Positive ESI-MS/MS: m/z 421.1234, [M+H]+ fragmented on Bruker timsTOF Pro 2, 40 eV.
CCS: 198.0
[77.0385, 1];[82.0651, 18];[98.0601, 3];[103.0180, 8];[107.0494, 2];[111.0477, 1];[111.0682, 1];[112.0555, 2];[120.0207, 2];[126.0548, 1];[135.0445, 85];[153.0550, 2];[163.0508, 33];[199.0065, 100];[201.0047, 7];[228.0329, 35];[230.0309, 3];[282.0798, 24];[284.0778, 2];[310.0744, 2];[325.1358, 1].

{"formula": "C20H21FN2O5S", "fragments": "228.0329 C9H10NO4S+, 199.0065 C8H7O4S+, 135.0445 C8H7O2+", "name": "methyl 4-({4-[(4-fluorophenyl)carbamoyl]piperidin-1-yl}sulfonyl)benzoate", "smiles": "COC(=O)c1ccc(S(=O)(=O)N2CCC(C(=O)Nc3ccc(F)cc3)CC2)cc1"}
